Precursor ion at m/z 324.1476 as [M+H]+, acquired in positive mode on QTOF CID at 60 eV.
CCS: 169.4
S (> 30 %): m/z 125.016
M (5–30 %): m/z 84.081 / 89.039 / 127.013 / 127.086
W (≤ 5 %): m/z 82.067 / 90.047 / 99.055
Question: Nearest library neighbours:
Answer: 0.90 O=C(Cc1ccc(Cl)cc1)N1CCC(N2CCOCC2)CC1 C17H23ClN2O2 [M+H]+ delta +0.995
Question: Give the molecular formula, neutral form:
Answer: C16H22ClN3O2
Question: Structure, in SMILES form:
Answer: C(c1ccccc1Cl)C(C)C(=O)NC1CCN(C(N)=O)CC1
